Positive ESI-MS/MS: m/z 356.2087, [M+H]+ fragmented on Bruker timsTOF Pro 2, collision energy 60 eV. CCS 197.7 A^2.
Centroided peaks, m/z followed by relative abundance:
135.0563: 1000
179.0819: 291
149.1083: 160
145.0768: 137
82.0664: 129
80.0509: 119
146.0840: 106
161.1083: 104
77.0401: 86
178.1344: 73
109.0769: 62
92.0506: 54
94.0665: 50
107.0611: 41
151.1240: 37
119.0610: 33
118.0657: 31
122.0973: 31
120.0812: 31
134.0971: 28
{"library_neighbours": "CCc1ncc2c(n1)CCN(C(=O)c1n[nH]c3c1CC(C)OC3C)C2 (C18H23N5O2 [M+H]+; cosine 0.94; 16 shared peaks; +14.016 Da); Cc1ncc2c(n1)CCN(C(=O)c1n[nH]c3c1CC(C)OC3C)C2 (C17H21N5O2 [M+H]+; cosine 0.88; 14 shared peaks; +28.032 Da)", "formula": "C19H25N5O2", "fragments": "179.0819 C9H11N2O2+; 149.1083 C9H13N2+; 135.0563 C7H7N2O+", "smiles": "CC1Cc2c(C(=O)N3CCc4nc(C(C)C)ncc4C3)n[nH]c2C(C)O1"}
